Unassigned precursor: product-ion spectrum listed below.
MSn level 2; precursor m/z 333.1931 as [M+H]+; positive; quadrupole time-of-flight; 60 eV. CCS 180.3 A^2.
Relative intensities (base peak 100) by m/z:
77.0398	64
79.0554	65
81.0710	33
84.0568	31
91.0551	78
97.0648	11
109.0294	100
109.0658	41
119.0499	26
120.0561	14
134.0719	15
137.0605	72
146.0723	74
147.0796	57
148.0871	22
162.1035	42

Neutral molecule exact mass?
332.1848
What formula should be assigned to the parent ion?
C17H25N4O3+
What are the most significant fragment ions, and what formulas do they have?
162.1035 C9H12N3+; 146.0723 C8H8N3+; 137.0605 C8H9O2+; 109.0658 C7H9O+; 109.0294 C6H5O2+; 91.0551 C7H7+; 79.0554 C6H7+; 77.0398 C6H5+
Which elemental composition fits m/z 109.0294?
C6H5O2+
Interpret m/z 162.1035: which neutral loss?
C8H13NO3
Top-ranked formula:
C17H24N4O3
What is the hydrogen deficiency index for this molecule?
8
Which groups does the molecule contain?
amide; alcohol; furan
Please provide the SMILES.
CC(C)c1ccoc1C(=O)NCC1CC(c2nncn2C)CC1O
